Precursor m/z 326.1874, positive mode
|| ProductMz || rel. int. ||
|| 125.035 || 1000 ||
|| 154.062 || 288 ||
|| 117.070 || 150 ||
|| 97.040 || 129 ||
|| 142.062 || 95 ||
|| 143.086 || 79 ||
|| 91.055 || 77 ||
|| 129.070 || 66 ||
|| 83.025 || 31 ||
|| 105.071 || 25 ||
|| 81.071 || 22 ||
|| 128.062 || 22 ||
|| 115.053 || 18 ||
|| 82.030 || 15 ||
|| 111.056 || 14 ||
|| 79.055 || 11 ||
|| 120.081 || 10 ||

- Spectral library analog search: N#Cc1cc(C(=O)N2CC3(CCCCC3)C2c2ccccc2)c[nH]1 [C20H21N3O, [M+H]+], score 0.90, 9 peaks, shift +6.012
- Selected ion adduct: [M+H]+
- Enter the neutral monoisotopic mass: 325.1790
- Assigned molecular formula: C19H23N3O2
- Which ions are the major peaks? 154.062 C6H8N3O2+, 125.035 C5H5N2O2+, 117.070 C9H9+
- Double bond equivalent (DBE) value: 10
- Structural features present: amide; benzene ring
- Any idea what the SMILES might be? Cc1nnc(CC(=O)N2CC3(CCCCC3)C2c2ccccc2)o1
- Instrument: Bruker timsTOF Pro 2
- CE: 40 eV
